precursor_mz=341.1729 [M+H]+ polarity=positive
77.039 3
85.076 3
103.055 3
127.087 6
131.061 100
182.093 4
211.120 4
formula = C17H20N6O2
fragments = 211.120 C9H15N4O2+, 182.093 C8H12N3O2+, 131.061 C8H7N2+, 127.087 C6H11N2O+, 77.039 C6H5+
diagnostic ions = 77.039 = phenyl
groups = amide, tertiary amine, benzene ring, pyrrolidine, pyrazole
smiles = O=C(C)NC1(c2nc(C)no2)CCN(Cc2ccc3cn[nH]c3c2)C1
name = N-{1-[(1H-indazol-6-yl)methyl]-3-(3-methyl-1,2,4-oxadiazol-5-yl)pyrrolidin-3-yl}acetamide
instrument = Bruker timsTOF Pro 2
collision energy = 40 eV
ccs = 184.9
